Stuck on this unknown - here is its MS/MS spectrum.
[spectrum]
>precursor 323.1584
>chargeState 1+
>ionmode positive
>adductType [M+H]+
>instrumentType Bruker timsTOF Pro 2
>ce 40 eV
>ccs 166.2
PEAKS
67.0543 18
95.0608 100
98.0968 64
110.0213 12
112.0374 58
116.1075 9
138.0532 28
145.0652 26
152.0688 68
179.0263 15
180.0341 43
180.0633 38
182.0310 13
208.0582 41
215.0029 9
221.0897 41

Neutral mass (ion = [M+H]+): 323.1584 - 1.0073 = 322.1511 Da.
Elemental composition C14H21F3N2O3 (+2.2 ppm, RDBE 4), picked from 40 formulas within 10 ppm.
Which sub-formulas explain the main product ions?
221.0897 C9H12F3N2O+, loss of C5H10O2
208.0582 C8H9F3NO2+, loss of C6H13NO
152.0688 C6H9F3N+, loss of C8H13NO3
112.0374 C3H5F3N+, loss of C11H17NO3
98.0968 C6H12N+, loss of C8H10F3NO3
Fragmentation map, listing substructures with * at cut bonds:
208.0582 *C(=O)C1CCCN(CC(F)(F)F)C1=O
112.0374 *CN(*)CC(F)(F)F
98.0968 *C1CC(CN(*)C)C1
These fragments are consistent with N-methyl-2-oxo-N-{[(1s,3s)-3-hydroxycyclobutyl]methyl}-1-(2,2,2-trifluoroethyl)piperidine-3-carboxamide, C14H21F3N2O3 (CN(CC1CC(O)C1)C(=O)C1CCCN(CC(F)(F)F)C1=O).
